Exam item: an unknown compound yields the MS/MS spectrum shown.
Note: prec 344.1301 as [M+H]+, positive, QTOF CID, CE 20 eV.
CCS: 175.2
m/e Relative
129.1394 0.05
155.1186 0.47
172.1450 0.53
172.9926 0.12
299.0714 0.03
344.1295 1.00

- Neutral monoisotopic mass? 343.1218
- The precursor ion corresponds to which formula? C16H24Cl2N3O+
- Annotate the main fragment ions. 172.9926 C8H7Cl2+, 172.1450 C8H18N3O+, 155.1186 C8H15N2O+, 129.1394 C7H17N2+
- Which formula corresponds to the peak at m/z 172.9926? C8H7Cl2+
- Single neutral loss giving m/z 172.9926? C8H17N3O
- What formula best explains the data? C16H23Cl2N3O
- What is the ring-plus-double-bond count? 6
- What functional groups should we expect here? tertiary amine; urea; benzene ring; pyrrolidine; aryl chloride
- Proposed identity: N-[1-(2,4-dichlorophenyl)ethyl]-3-[(dimethylamino)methyl]pyrrolidine-1-carboxamide
- Identify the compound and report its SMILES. CC(NC(=O)N1CCC(CN(C)C)C1)c1ccc(Cl)cc1Cl
